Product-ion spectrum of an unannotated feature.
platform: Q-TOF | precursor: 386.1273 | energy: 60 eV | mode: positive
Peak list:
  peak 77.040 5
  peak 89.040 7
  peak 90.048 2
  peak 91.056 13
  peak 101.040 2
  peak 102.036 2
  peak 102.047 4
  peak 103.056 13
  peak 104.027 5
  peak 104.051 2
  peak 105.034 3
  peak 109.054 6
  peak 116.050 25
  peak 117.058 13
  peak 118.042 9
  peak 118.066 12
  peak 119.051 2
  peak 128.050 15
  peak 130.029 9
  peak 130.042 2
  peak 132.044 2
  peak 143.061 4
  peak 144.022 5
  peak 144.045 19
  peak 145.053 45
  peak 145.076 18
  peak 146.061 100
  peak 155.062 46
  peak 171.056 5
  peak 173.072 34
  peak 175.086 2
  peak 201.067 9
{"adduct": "[M+H]+", "precursor_ion": "C20H21ClN3O3+", "fragments": "173.072 C10H9N2O+; 146.061 C9H8NO+; 145.076 C9H9N2+; 144.045 C9H6NO+; 130.029 C8H4NO+; 128.050 C9H6N+; 118.066 C8H8N+; 103.056 C8H7+", "diagnostic_ions": "77.040 = phenyl", "formula": "C20H20ClN3O3", "smiles": "CC(C)Oc1ccc(NC(=O)Cc2nn(C)c(=O)c3ccccc23)cc1Cl"}
